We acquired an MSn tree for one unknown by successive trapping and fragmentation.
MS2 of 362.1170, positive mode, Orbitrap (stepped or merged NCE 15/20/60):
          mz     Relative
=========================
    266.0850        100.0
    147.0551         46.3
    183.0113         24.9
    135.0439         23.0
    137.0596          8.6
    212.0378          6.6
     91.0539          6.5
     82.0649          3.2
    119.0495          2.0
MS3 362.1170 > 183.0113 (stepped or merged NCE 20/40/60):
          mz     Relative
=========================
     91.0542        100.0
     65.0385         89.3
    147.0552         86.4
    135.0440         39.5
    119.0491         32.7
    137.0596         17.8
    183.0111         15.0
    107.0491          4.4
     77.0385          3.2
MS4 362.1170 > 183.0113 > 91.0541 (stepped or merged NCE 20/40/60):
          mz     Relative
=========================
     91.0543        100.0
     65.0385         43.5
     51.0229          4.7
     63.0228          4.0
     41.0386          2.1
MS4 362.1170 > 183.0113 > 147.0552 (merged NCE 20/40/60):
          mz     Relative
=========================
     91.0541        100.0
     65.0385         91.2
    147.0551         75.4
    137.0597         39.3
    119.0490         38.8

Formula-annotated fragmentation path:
C17H20N3O4S+ -(C9H13N3O)-> C8H7O3S+ -(CO3S)-> C7H7+
ADDUCT	[M+H]+
FORMULA	C17H19N3O4S
SMILES	O=S(=O)(c1ccc2c(c1)CCO2)N1CCCC(Oc2cccnn2)C1
